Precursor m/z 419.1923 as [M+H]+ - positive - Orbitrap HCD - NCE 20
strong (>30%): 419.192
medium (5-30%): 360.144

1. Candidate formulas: C20H26N4O6 (-0.5 ppm), C17H30ClF3N2O4 (+1.0 ppm), C19H32FN2O3PS (-1.2 ppm), C20H29ClF6 (-2.8 ppm), C18H31N2O7P (-4.5 ppm); 67 CHNOPSFCl formulas within 5 ppm
2. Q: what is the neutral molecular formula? C20H26N4O6
3. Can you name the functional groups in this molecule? carboxylic acid; amide; guanidine; benzene ring
4. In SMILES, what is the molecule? CCc1cc(=O)oc2cc(OC(C)C(=O)NC(CCCN=C(N)N)C(=O)O)ccc12
5. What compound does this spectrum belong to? EiM08-08824
